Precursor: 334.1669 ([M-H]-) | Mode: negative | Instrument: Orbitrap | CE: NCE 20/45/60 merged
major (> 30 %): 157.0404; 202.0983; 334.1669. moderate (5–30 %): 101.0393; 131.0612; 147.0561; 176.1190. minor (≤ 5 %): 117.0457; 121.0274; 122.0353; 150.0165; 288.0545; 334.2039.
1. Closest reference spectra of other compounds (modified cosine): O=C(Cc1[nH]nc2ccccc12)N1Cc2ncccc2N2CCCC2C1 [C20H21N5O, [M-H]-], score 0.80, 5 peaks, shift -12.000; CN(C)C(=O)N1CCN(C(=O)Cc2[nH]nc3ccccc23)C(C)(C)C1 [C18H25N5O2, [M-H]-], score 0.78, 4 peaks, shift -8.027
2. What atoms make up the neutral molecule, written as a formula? C19H21N5O
3. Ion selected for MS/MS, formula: C19H20N5O-
4. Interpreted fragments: 202.0983 C11H12N3O-, 176.1190 C10H14N3-, 157.0404 C9H5N2O-, 131.0612 C8H7N2-
5. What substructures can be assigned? amide, benzene ring, pyrazole
6. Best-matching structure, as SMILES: O=C(Cc1[nH]nc2ccccc12)Nc1cc(C2CC3CCC2C3)[nH]n1
